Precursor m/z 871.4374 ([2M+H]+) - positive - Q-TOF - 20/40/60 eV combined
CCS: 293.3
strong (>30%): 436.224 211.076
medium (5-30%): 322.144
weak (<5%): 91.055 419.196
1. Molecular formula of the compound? C25H29N3O4
2. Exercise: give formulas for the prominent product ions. 436.224 C25H30N3O4+, 322.144 C20H20NO3+, 211.076 C14H11O2+
3. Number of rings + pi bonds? 13
4. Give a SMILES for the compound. NC(=O)C1CCCN1C(=O)C1CCN(C(=O)c2ccc(OCc3ccccc3)cc2)CC1
